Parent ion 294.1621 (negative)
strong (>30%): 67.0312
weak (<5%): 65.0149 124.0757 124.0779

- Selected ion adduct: [M-H]-
- Determine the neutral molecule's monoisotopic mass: 295.1696
- Elemental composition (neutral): C15H22FN3O2
- Can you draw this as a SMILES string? O=C(NC1CCCCC1F)c1ccnn1C1CCOCC1
- Give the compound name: rac-N-[(1R,2R)-2-fluorocyclohexyl]-1-(oxan-4-yl)-1H-pyrazole-5-carboxamide
- Instrument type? Bruker timsTOF Pro 2
- Collision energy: 60 eV
- CCS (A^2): 170.6
